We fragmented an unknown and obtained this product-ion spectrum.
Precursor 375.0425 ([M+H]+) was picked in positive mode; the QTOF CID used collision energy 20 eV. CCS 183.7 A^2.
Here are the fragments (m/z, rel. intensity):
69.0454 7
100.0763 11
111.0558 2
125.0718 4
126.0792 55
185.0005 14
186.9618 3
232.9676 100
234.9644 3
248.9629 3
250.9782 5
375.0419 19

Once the [M+H]+ adduct is accounted for, M = 375.0425 - 1.0073 = 374.0352 Da.
Of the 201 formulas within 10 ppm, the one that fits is C14H15ClN2O6S (+3.4 ppm, RDBE 8).
Proposed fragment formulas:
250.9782 C8H8ClO5S+, loss of C6H8N2O
248.9629 C8H6ClO5S+, loss of C6H10N2O
232.9676 C8H6ClO4S+, loss of C6H10N2O2
186.9618 C7H4ClO2S+, loss of C7H12N2O4
185.0005 C8H6ClO3+, loss of C6H10N2O3S
126.0792 C6H10N2O+, loss of C8H6ClO5S
125.0718 C6H9N2O+, loss of C8H7ClO5S
69.0454 C3H5N2+, loss of C11H11ClO6S
Substructure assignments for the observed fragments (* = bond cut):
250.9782 *S(=O)(=O)c1cc(OC)c(C(=O)O)cc1Cl
248.9629 *S(=O)(=O)c1cc(OC)c(C(=O)O)cc1Cl
232.9676 *C(=O)c1cc(Cl)c(S(*)(=O)=O)cc1OC
185.0005 *c1cc(OC)c(C(=O)O)cc1Cl
What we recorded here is 5-chloro-4-[(5-ethyl-3-methyl-1,2-oxazol-4-yl)sulfamoyl]-2-methoxybenzoic acid, with formula C14H15ClN2O6S and SMILES CCc1onc(C)c1NS(=O)(=O)c1cc(OC)c(C(=O)O)cc1Cl.
